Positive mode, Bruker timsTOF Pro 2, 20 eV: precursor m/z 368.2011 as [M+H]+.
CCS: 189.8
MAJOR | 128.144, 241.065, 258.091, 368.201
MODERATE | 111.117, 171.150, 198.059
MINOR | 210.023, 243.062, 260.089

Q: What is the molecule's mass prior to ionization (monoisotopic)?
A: 367.1930
Q: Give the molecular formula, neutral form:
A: C18H29N3O3S
Q: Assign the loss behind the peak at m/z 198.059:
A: C9H18N2O
Q: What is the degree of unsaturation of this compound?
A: 6
Q: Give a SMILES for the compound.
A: CNS(=O)(=O)c1cccc(C(C)NC(=O)NC2CCC(C)(C)CC2)c1
